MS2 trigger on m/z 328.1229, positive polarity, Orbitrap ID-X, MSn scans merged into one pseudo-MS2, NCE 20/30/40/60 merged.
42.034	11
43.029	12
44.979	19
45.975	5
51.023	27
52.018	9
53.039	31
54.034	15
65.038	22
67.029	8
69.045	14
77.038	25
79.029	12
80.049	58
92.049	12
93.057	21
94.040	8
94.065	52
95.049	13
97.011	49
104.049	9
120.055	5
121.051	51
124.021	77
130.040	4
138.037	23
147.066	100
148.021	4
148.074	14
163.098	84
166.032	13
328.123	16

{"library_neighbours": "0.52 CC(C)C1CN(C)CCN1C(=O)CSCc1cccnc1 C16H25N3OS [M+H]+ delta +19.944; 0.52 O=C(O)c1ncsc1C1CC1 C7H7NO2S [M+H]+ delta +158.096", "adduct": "[M+H]+", "formula": "C16H17N5OS", "diagnostic_ions": "77.038 = phenyl", "smiles": "CC(C)c1nnc2ccc(SCC(=O)Nc3ccccc3)nn12"}
